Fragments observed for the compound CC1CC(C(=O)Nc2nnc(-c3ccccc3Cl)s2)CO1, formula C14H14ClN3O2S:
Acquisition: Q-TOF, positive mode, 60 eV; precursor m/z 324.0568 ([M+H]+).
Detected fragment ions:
large (30-100%): 137.0032, 138.0109, 75.0021, 169.9832, 212.0050 [C8H7ClN3S+]
medium (5-30%): 102.0346, 153.0218, 126.0113 [C4H4N3S+], 194.9785 [C8H4ClN2S+], 110.9999 [C6H4Cl+], 118.0529, 83.0501 [C5H7O+], 154.9723, 224.0051 [C9H7ClN3S+], 125.0157 [C7H6Cl+], 142.9722, 90.0344, 99.0002, 117.0454, 69.0096
Ion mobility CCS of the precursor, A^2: 171.1
